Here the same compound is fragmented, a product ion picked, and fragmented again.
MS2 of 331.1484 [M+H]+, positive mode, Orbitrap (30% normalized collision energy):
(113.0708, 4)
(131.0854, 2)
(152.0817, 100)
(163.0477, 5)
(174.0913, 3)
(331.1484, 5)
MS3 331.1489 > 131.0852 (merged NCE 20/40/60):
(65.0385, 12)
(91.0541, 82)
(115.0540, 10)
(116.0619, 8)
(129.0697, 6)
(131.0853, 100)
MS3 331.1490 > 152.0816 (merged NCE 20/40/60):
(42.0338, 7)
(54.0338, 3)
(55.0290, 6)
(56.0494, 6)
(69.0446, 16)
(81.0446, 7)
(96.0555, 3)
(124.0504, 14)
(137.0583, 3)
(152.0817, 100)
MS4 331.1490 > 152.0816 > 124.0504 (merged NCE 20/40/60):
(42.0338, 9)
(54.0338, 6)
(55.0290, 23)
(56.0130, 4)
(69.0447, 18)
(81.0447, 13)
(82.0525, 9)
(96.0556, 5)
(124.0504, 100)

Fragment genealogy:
C13H18F3N6O+ -(C6H8F3N3)-> C7H10N3O+ -(C2H4)-> C5H6N3O+
1. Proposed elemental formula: C13H17F3N6O
2. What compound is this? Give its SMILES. n1(C)nc(C(F)(F)F)cc1CNC(=O)Nc1cn(C)nc1CC
